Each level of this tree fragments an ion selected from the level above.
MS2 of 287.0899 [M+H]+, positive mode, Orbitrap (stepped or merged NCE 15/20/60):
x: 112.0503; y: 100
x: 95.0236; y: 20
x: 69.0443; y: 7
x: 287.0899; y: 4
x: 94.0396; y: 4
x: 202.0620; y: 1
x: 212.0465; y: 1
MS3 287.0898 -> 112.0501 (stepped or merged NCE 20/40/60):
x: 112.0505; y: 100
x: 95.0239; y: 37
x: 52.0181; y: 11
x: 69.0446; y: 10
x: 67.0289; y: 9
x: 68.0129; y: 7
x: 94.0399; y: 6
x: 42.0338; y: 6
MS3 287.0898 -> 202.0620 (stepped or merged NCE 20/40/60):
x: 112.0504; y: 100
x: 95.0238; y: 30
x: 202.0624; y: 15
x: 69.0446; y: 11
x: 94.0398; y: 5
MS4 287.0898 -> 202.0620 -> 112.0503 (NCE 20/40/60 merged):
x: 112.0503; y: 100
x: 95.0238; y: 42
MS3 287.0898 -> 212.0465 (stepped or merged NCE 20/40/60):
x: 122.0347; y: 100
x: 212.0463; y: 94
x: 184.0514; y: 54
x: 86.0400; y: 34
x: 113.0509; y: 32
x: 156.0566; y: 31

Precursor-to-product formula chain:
C9H12FN6O4+ -(C5H6FN3O3)-> C4H6N3O+
C9H12FN6O4+ -(C2H3N3O)-> C7H9FN3O3+ -(C3H3FO2)-> C4H6N3O+
C9H12FN6O4+ -(CH5N3O)-> C8H7FN3O3+
What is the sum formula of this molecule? C9H11FN6O4. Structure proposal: [N-]=[N+]=NC1(CO)OC(n2ccc(N)nc2=O)C(F)C1O. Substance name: Azvudine.
